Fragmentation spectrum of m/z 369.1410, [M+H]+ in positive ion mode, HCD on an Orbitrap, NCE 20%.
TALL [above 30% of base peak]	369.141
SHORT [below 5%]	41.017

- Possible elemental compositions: C21H18F2N2O2 (+0.2 ppm), C14H18F2N8S (-1.6 ppm), C19H23F2O3P (-4.2 ppm); 51 CHNOPSFCl formulas within 5 ppm
- What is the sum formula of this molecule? C21H18F2N2O2
- Any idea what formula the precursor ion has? C21H19F2N2O2+
- Structure, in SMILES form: Oc1c(F)cc(-c2cnccc2-c2ccc(N3CCOCC3)cc2)cc1F
